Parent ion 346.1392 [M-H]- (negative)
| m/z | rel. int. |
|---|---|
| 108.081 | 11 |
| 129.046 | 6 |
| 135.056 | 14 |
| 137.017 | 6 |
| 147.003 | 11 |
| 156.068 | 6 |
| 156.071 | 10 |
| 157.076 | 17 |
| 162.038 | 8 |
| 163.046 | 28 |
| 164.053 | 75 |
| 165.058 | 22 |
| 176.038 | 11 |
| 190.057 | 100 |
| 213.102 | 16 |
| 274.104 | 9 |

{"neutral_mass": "347.1468", "candidate_formulas": "C18H22FN3OS (-0.8 ppm), C15H23F2N3O2S (-4.1 ppm), C13H17F4N7 (-4.8 ppm), C15H26ClN3O2S (+8.8 ppm); 61 CHNOPSFCl formulas within 10 ppm", "formula": "C18H22FN3OS", "smiles": "c1(NC(=O)CCN2CCC=C(F)C2)sc2c(c1C#N)CCCCC2", "name": "N-{3-cyano-4H,5H,6H,7H,8H-cyclohepta[b]thiophen-2-yl}-3-(5-fluoro-1,2,3,6-tetrahydropyridin-1-yl)propanamide", "instrument": "Bruker timsTOF Pro 2", "collision_energy": "60 eV", "ccs": "189.3"}
